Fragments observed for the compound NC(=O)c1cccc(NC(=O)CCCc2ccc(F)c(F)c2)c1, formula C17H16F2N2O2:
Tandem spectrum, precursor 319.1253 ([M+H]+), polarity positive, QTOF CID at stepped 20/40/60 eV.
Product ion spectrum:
302.0992 100 C17H14F2NO2+
127.0363 63 C7H5F2+
94.0659 31
319.1255 25 C17H17F2N2O2+
189.0515 17
183.0624 12 C10H9F2O+
204.0624 11
77.0389 10 C6H5+
165.0517 10 C10H7F2+
92.0503 7
188.0438 6
137.0718 6
CCS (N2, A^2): 165.0
